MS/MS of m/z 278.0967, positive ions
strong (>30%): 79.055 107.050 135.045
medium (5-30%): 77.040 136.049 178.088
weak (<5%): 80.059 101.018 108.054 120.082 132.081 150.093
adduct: [M+H]+
neutral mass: 277.0885
formula: C13H15N3O2S
fragments: 135.045 C8H7O2+; 107.050 C7H7O+; 79.055 C6H7+
diagnostic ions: 77.040 = phenyl
name: 2-{methyl[(5-methyl-1,3,4-thiadiazol-2-yl)methyl]amino}-2-phenylacetic acid
smiles: Cc1nnc(CN(C)C(C(=O)O)c2ccccc2)s1
instrument: Bruker timsTOF Pro 2
collision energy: 40 eV
ccs: 160.5
